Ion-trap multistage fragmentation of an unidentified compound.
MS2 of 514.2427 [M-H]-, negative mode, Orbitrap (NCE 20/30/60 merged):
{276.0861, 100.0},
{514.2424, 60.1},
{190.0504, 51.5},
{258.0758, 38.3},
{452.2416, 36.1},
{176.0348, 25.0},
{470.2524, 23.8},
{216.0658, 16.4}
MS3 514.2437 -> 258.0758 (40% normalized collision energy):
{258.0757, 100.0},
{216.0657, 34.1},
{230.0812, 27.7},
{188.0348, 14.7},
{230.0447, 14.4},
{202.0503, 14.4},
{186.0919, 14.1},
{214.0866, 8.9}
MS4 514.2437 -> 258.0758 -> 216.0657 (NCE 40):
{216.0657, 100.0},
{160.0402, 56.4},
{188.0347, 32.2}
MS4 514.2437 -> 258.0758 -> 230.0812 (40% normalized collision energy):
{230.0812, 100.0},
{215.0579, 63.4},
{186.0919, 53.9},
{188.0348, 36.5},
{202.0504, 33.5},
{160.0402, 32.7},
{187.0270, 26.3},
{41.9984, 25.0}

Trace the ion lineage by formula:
C28H36NO8- -(C14H24O4)-> C14H12NO4- -(C2H2O)-> C12H10NO3-
C28H36NO8- -(C14H24O4)-> C14H12NO4- -(CO)-> C13H12NO3-
Formula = C28H37NO8
Class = Amino acids, peptides, and analogues
Smiles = C(C)(C)=CCCC(C)=CCCC1(C)Oc2c(c(O)cc3c2CN(C(CCC(=O)O)C(=O)O)C3=O)CC1O
